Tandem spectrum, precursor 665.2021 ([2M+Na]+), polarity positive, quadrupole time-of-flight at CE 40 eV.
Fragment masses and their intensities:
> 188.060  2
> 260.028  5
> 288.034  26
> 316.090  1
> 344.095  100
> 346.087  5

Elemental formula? C14H16FN5OS. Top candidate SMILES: C=C(C)CSCC(=O)Nc1cc(-n2nnnc2C)ccc1F. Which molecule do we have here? N-[2-fluoro-5-(5-methyl-1H-1,2,3,4-tetrazol-1-yl)phenyl]-2-[(2-methylprop-2-en-1-yl)sulfanyl]acetamide.
